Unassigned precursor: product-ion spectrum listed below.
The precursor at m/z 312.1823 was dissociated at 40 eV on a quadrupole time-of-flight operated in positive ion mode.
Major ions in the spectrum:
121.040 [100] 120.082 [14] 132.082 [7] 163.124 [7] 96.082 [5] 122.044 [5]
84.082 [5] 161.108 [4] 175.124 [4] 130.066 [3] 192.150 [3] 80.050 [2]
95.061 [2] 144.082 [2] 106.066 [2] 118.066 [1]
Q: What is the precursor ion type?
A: [M+H]+
Q: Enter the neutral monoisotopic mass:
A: 311.1746
Q: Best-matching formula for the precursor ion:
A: C17H22N5O+
Q: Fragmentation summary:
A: 175.124 C11H15N2+; 163.124 C10H15N2+; 161.108 C10H13N2+; 132.082 C9H10N+; 121.040 C6H5N2O+; 120.082 C8H10N+; 96.082 C6H10N+; 84.082 C5H10N+
Q: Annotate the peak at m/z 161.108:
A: C10H13N2+
Q: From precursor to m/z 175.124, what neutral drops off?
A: C6H7N3O
Q: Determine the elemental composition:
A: C17H21N5O
Q: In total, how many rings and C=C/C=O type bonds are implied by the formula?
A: 10
Q: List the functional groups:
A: tertiary amine, urea, pyridine, pyrrolidine
Q: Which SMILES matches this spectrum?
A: c1ccncc1C1C(CNC(=O)Nc2cccnc2)CCN1C
